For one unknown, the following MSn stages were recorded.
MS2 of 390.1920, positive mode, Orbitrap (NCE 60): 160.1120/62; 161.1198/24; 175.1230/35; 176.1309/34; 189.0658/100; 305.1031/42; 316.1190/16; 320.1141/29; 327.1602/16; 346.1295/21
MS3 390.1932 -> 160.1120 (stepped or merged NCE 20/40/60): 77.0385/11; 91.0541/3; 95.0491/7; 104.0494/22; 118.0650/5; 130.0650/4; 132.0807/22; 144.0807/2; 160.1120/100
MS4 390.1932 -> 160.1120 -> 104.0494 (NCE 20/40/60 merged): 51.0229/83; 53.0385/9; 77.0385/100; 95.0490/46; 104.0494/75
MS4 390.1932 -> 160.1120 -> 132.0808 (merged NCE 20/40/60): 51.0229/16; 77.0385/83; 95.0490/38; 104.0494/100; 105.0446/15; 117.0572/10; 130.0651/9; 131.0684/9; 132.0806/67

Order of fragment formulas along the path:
C22H24N5O2+ -(C11H10N4O2)-> C11H14N+ -(C4H8)-> C7H6N+
C22H24N5O2+ -(C11H10N4O2)-> C11H14N+ -(C2H4)-> C9H10N+
ADDUCT	[M+H]+
FORMULA	C22H23N5O2
SMILES	O=C(O)c1cccc(Nc2ccnc(Nc3ccc(N4CCCCC4)cc3)n2)c1
